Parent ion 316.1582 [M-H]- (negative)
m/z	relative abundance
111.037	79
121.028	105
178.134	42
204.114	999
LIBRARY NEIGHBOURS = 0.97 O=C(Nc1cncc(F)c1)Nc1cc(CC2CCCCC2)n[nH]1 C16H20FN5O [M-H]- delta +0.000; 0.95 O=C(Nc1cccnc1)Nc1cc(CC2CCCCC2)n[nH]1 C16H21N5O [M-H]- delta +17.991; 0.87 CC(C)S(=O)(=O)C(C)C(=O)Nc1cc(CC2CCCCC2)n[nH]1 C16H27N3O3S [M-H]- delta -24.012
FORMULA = C16H20FN5O
PRECURSOR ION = C16H19FN5O-
SMILES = O=C(Nc1cc(CC2CCCCC2)n[nH]1)Nc1ccncc1F
NAME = 3-[3-(cyclohexylmethyl)-1H-pyrazol-5-yl]-1-(3-fluoropyridin-4-yl)urea
INSTRUMENT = Bruker timsTOF Pro 2
COLLISION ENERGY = 20/40/60 eV combined
CCS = 183.2
